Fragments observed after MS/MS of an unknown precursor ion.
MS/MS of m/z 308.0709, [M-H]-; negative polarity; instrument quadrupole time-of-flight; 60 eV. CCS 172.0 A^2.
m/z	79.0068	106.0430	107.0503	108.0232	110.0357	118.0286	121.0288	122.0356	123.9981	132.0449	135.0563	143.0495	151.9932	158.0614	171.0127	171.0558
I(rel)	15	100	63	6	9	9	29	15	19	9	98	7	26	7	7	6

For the [M-H]- case the neutral comes to 308.0709 + 1.0073 = 309.0782 Da.
Of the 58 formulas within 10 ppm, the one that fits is C13H15N3O4S (-0.5 ppm, RDBE 8).
My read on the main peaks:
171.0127 C7H7O3S-, loss of C6H7N3O
110.0357 C4H4N3O-, loss of C9H10O3S
107.0503 C7H7O-, loss of C6H7N3O3S
79.0068 C4HNO-, loss of C9H13N2O3S
On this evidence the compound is 4-ethoxy-N-(6-hydroxypyridazin-3-yl)-2-methylbenzene-1-sulfonamide (C13H15N3O4S), SMILES CCOc1ccc(S(=O)(=O)Nc2ccc(O)nn2)c(C)c1.
